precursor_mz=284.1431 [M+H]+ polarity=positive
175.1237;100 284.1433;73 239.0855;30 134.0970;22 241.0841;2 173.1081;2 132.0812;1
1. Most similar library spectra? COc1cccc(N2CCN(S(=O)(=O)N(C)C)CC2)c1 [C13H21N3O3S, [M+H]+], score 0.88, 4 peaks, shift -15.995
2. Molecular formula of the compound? C13H21N3O2S
3. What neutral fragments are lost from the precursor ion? C2H7N (dimethylamine or ethylamine) to 239.0855
4. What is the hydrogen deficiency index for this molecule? 5
5. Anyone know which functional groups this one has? aniline nitrogen; sulfonamide; benzene ring; piperazine
6. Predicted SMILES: S(=O)(=O)(N(C)C)N1CCN(c2ccccc2C)CC1
7. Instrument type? Bruker timsTOF Pro 2
8. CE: 20 eV
9. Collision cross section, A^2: 159.1
